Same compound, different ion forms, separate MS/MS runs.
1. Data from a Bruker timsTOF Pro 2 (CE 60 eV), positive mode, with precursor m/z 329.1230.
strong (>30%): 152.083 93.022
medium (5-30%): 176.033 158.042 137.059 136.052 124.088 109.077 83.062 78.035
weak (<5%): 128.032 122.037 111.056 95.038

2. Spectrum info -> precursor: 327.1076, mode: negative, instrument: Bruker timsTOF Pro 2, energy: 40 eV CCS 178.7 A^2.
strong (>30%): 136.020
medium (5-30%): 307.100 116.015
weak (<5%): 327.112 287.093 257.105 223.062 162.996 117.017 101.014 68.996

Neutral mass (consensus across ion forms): 328.1157 from 329.1230 as [M+H]+, 328.1149 from 327.1076 as [M-H]-
FORMULA: C14H15F3N4O2
FRAGMENTS: from the [M+H]+ precursor, 176.033 C7H5F3NO+
SMILES: Cc1nn(C)c(NC(=O)c2cccc(OCC(F)(F)F)n2)c1C
NAME: 6-(2,2,2-trifluoroethoxy)-N-(1,3,4-trimethyl-1H-pyrazol-5-yl)pyridine-2-carboxamide
